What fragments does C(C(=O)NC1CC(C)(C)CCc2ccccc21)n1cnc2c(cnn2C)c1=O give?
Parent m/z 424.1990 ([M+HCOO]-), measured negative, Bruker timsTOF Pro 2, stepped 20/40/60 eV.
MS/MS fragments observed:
major, >30%: 149.0473 [C6H5N4O-] 378.1934 [C21H24N5O2-]. moderate, 5-30%: 163.0621 [C7H7N4O-]. minor, <5%: 186.1279 [C13H16N-] 206.0661.
CCS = 209.1
